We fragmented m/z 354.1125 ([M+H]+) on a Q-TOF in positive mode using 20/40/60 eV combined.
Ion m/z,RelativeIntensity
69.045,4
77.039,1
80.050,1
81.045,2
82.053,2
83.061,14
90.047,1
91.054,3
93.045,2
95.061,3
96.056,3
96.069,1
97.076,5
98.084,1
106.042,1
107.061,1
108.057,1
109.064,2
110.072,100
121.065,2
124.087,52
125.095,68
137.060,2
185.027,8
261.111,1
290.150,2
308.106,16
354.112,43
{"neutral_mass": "353.1045", "formula": "C15H19N3O5S", "fragments": "308.106 C14H18N3O3S+; 185.027 C8H9O3S+; 124.087 C6H10N3+; 110.072 C5H8N3+; 95.061 C5H7N2+; 83.061 C4H7N2+; 69.045 C3H5N2+", "neutral_losses": "CH2O2 (formic acid (or H2O + CO)) to 308.106", "name": "2-{3-[ethyl(1-methyl-1H-pyrazol-4-yl)sulfamoyl]-4-methoxyphenyl}acetic acid", "smiles": "c1(S(=O)(=O)N(CC)c2cnn(C)c2)cc(CC(=O)O)ccc1OC"}
